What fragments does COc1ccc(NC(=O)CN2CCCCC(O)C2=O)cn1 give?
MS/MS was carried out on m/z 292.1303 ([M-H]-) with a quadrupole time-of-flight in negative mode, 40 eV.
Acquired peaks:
High (30-100%) | 135.020
Mid (5-30%) | 108.033, 123.056
Low (0-5%) | 107.024, 165.055, 246.124
Ion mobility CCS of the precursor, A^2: 172.8
